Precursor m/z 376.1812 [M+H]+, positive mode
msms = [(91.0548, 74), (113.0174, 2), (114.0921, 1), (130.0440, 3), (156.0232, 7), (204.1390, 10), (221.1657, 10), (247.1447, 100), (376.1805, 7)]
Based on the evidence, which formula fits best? C18H25N5O2S. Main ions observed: 247.1447 C14H19N2O2+, 221.1657 C13H21N2O+, 204.1390 C13H18NO+, 156.0232 C5H6N3OS+, 130.0440 C4H8N3S+, 91.0548 C7H7+. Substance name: 1-[1-benzyl-4-(hydroxymethyl)piperidin-3-yl]-3-(5-ethyl-1,3,4-thiadiazol-2-yl)urea. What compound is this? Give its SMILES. CCc1nnc(NC(=O)NC2CN(Cc3ccccc3)CCC2CO)s1. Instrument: Bruker timsTOF Pro 2. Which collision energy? 20/40/60 eV combined. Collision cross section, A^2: 196.8.
